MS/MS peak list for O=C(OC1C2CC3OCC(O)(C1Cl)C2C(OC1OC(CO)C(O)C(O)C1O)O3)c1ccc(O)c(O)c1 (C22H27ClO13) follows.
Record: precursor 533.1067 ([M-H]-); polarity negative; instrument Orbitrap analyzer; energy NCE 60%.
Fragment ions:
big peaks [above 30% of base peak]: [109.029 [C6H5O2-]; 153.019 [C7H5O4-]]
mid-size peaks [5-30%]: [59.014 [C2H3O2-]; 108.022 [C6H4O2-]]
